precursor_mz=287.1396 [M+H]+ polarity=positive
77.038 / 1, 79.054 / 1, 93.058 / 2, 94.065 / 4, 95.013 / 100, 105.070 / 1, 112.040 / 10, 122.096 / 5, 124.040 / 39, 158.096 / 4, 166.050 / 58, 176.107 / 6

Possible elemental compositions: C16H18N2O3 (+2.0 ppm), C15H23ClO3 (-4.4 ppm), C11H18F4N2O2 (+6.6 ppm), C8H23ClN6OS (-6.8 ppm); 31 CHNOPSFCl formulas within 10 ppm
Q: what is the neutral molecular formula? C16H18N2O3
Precursor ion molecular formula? C16H19N2O3+
Which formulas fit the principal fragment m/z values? 176.107 C11H14NO+; 166.050 C8H8NO3+; 124.040 C6H6NO2+; 112.040 C5H6NO2+; 95.013 C5H3O2+
Identity: N-(3-ethylphenyl)-3-[(furan-2-yl)formamido]propanamide
Translate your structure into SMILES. N(C(=O)CCNC(=O)c1ccco1)c1cccc(CC)c1
MS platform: Bruker timsTOF Pro 2
CE: stepped 20/40/60 eV
Collision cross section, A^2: 171.1
